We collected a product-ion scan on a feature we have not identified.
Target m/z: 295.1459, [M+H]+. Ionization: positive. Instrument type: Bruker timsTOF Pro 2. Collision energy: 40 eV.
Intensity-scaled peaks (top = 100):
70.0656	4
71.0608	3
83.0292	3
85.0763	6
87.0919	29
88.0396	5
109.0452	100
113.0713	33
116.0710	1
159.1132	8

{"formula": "C15H19FN2O3", "smiles": "CCOC(=O)N1CCN(C(=O)Cc2ccccc2F)CC1"}
